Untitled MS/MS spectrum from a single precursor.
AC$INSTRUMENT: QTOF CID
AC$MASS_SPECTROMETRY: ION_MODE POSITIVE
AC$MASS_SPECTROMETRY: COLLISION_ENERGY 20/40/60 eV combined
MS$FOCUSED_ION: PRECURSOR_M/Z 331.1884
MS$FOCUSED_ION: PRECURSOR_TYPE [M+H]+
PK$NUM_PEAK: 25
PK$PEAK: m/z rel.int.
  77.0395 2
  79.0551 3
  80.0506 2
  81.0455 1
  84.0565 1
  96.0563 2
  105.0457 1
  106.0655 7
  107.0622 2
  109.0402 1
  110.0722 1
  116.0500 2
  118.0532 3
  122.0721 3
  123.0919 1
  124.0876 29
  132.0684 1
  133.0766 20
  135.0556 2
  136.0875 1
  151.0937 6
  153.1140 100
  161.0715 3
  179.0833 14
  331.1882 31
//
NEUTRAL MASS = 330.1804
FORMULA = C16H22N6O2
RDBE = 9
SMILES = Cc1nc(C2CCN(C(=O)c3c[nH]nc3C3CCOCC3)C2)n[nH]1
